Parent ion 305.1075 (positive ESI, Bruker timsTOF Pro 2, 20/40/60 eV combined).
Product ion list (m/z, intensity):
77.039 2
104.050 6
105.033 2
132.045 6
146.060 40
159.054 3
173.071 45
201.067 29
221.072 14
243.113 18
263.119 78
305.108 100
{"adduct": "[M+Na]+", "neutral_mass": "282.1180", "precursor_ion": "C14H16F2N2NaO2+", "fragments": "263.119 C14H16FN2O2+, 243.113 C14H15N2O2+, 221.072 C11H10FN2O2+, 201.067 C11H9N2O2+, 173.071 C10H9N2O+, 132.045 C8H6NO+, 104.050 C7H6N+", "diagnostic_ions": "77.039 = phenyl", "formula": "C14H16F2N2O2", "rdbe": "7", "groups": "amide, benzene ring", "smiles": "Cc1nc2c(C(=O)N(CC(F)F)C(C)C)cccc2o1"}
